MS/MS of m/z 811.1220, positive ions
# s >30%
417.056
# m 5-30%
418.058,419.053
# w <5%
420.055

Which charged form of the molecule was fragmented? [2M+Na]+. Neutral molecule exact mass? 394.0657. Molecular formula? C17H18N2O5S2. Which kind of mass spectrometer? Bruker timsTOF Pro 2. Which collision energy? 40 eV. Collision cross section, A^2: 264.8.
